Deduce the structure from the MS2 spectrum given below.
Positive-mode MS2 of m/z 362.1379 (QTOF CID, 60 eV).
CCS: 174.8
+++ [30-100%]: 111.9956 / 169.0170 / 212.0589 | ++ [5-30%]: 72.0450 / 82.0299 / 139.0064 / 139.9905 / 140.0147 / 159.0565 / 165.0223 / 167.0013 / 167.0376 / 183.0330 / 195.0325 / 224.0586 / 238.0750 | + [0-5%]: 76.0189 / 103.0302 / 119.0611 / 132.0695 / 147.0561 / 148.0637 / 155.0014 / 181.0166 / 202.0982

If [M+H]+ is correct, the neutral compound is 362.1379 - 1.0073 = 361.1306 Da.
Exam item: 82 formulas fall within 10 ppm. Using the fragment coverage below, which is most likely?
C17H20ClN5O2 +0.2 ppm, 100%
C16H20N5O3P +0.7 ppm, 100%
C12H17F2N7O4 -1.1 ppm, 100%
C15H16FN7O3 +2.1 ppm, 100%
Tie-break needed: C17H20ClN5O2 = C16H20N5O3P on fragment coverage. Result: C17H20ClN5O2 (+0.2 ppm, RDBE 10).
Formulas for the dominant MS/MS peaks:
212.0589 C9H11ClN3O+, loss of C8H10N2O
195.0325 C9H8ClN2O+, loss of C8H13N3O
183.0330 C8H8ClN2O+, loss of C9H13N3O
169.0170 C7H6ClN2O+, loss of C10H15N3O
167.0013 C7H4ClN2O+, loss of C10H17N3O
139.9905 C6H3ClNO+, loss of C11H18N4O
111.9956 C5H3ClN+, loss of C12H18N4O2
Putative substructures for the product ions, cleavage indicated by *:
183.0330 *c1ncc(C(=O)N(C)C)cc1Cl
139.9905 *C(=O)c1cnc(*)c(Cl)c1
111.9956 *c1cnc(*)c(Cl)c1
Verdict: CN(C)C(=O)c1cnc(N2CCC(Oc3cnccn3)CC2)c(Cl)c1 (formula C17H20ClN5O2).
